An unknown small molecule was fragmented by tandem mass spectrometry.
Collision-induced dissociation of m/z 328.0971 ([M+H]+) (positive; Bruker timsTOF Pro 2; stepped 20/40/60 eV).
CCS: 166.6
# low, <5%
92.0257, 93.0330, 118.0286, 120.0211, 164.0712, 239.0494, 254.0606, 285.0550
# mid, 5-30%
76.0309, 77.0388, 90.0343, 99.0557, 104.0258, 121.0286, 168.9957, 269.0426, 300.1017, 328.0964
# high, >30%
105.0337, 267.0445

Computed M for [M+H]+: 328.0971 - 1.0073 = 327.0898
Mass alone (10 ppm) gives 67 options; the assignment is C13H17N3O5S, error +2.8 ppm, RDBE 7.
Assign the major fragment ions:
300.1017 C12H18N3O4S+, loss of carbon monoxide (CO)
267.0445 C11H11N2O4S+, loss of C2H7NO
168.9957 C7H5O3S+, loss of C6H13N3O2
121.0286 C7H5O2+, loss of C6H13N3O3S
105.0337 C7H5O+, loss of C6H13N3O4S; benzoyl
99.0557 C4H7N2O+, loss of C9H11NO4S
77.0388 C6H5+, loss of C7H13N3O5S; phenyl
Fragmentation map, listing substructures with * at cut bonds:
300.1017 *CN(CCN*)S(=O)(=O)c1cccc(C(=O)NOCC)c1
267.0445 *C(=O)c1cccc(S(=O)(=O)N2CCNC(=O)C2)c1
168.9957 *C(=O)c1cccc(S(*)(=O)=O)c1
105.0337 *C(=O)c1cccc(*)c1
Conclusion: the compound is CCONC(=O)c1cccc(S(=O)(=O)N2CCNC(=O)C2)c1, formula C13H17N3O5S.
